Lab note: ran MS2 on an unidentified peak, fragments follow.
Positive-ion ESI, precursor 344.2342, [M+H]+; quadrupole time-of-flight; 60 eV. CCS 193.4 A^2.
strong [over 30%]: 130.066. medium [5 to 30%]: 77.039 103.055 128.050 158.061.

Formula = C20H29N3O2
Smiles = Cn1ccc2c(C(=O)N3CCN(CC(O)C(C)(C)C)CC3)cccc21
